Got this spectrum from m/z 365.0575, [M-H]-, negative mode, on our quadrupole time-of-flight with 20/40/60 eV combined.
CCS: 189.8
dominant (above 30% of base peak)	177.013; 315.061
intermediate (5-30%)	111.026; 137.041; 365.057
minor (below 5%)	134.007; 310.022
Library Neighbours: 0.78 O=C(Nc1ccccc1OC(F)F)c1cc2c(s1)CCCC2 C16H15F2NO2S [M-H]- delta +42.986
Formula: C17H13F3N2O2S
Smiles: CC(NC(=O)c1ccc2ncsc2c1)c1ccc(F)cc1OC(F)F
